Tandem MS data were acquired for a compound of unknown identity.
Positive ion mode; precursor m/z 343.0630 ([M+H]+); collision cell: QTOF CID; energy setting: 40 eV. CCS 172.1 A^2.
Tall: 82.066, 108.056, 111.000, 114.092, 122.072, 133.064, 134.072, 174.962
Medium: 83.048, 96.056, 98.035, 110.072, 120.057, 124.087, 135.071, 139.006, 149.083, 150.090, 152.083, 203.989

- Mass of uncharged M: 342.0553
- Give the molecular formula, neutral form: C13H15ClN4O3S
- What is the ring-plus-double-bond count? 8
- Which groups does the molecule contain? sulfonamide, benzene ring, aryl chloride
- Predicted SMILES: O=S(=O)(NCC1CCC(c2ncn[nH]2)O1)c1ccccc1Cl
